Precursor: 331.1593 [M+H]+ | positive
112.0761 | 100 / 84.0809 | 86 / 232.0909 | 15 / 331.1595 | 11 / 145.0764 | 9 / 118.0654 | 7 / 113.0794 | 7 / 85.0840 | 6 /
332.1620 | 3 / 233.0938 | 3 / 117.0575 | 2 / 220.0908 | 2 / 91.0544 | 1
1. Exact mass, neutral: 330.1514
2. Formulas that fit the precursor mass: C17H22N4OS (+1.8 ppm), C13H28ClFN2O2S (-7.2 ppm), C8H21F2N8O2P (+8.2 ppm), C11H27ClN4O3S (+8.4 ppm); 46 CHNOPSFCl formulas within 10 ppm
3. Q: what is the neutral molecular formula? C17H22N4OS
4. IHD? 9
5. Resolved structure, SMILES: CCn1c(SCN2CCCCC2=O)nnc1-c1ccccc1C
6. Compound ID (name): 1-({[4-ethyl-5-(2-methylphenyl)-4H-1,2,4-triazol-3-yl]sulfanyl}methyl)piperidin-2-one
7. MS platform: Bruker timsTOF Pro 2
8. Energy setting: 20/40/60 eV combined
9. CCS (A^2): 176.2
